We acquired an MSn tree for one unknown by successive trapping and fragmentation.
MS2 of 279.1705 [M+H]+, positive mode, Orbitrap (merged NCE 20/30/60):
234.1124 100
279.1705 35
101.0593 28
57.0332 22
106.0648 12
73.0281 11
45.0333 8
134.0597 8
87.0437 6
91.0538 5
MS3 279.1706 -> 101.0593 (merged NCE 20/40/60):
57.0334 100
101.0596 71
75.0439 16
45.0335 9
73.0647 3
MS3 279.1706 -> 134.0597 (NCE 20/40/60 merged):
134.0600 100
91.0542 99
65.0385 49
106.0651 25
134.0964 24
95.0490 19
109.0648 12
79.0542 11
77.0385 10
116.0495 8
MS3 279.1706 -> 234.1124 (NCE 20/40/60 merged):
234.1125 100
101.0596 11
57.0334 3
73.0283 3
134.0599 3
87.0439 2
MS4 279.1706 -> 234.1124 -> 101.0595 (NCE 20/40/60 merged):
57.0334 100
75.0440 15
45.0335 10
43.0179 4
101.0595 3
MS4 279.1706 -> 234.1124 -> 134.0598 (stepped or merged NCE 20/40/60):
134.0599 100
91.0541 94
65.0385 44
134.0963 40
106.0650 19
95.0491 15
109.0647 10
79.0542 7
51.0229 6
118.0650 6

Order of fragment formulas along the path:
C15H23N2O3+ -(C10H14N2O)-> C5H9O2+
C15H23N2O3+ -(C7H15NO2)-> C8H8NO+
C15H23N2O3+ -(C2H7N)-> C13H16NO3+ -(C8H7NO)-> C5H9O2+
C15H23N2O3+ -(C2H7N)-> C13H16NO3+ -(C5H8O2)-> C8H8NO+
Which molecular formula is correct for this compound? C15H22N2O3
Annotated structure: CCNCc1ccccc1NC(=O)C1OCCOC1C
